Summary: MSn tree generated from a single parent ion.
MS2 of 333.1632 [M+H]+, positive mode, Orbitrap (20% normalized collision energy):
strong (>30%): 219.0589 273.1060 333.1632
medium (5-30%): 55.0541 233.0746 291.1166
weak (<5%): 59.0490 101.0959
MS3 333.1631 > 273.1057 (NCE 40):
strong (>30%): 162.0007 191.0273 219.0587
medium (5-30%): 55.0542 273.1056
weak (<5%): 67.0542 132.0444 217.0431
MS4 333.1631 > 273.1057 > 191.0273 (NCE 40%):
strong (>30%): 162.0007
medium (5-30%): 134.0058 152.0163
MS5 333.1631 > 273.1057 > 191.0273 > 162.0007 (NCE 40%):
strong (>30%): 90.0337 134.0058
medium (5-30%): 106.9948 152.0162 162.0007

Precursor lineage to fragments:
C18H25N2O2S+ -(C3H8O)-> C15H17N2OS+ -(C6H10)-> C9H7N2OS+ -(CH3N)-> C8H4NOS+
Formula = C18H24N2O2S
Smiles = CC(C)OCCCn1c(SCC2CC2)nc2ccccc2c1=O
